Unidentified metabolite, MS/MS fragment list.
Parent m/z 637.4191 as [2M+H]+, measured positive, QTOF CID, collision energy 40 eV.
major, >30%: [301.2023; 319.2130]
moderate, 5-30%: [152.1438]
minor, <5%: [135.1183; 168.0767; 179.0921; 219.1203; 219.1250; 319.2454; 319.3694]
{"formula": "C17H26N4O2", "rdbe": "7", "smiles": "CNc1nc(C)cc(C(=O)N2CCCC2C2CCCCC2O)n1"}
